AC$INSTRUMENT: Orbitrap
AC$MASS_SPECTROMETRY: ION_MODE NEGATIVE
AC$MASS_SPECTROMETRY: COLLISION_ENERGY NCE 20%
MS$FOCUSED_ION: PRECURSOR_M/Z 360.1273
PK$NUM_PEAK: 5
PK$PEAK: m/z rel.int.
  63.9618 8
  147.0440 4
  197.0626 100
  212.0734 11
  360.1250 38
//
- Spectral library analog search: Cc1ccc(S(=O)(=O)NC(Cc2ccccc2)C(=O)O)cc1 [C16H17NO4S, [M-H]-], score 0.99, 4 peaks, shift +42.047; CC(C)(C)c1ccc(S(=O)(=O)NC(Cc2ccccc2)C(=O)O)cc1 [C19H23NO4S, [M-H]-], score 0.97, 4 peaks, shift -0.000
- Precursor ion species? [M-H]-
- Possible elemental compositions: C14H21ClF5N3 (+0.4 ppm), C19H23NO4S (-0.6 ppm), C20H16FN5O (+1.9 ppm), C13H26Cl2FN3O3 (+2.9 ppm), C14H18F3N5O3 (-4.4 ppm); 39 CHNOPSFCl formulas within 5 ppm
- Candidate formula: C19H23NO4S
- What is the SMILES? Cc1cc(C)c(C)c(S(=O)(=O)NC(Cc2ccccc2)C(=O)O)c1C
